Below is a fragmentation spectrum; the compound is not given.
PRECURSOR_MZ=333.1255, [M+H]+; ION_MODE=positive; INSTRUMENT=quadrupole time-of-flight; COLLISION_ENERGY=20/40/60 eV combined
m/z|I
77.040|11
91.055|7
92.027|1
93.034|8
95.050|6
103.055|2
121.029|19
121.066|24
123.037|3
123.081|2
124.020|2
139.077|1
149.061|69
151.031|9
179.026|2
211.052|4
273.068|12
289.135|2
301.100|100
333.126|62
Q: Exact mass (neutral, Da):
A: 332.1172
Q: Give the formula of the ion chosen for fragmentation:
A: C17H18FN2O4+
Q: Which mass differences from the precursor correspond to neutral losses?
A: CH4O (methanol) to 301.100
Q: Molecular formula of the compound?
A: C17H17FN2O4
Q: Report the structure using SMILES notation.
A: CCOc1cccc(C(=O)Nc2ccc(F)c(NC(=O)OC)c2)c1
Q: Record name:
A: methyl N-[5-(3-ethoxybenzamido)-2-fluorophenyl]carbamate
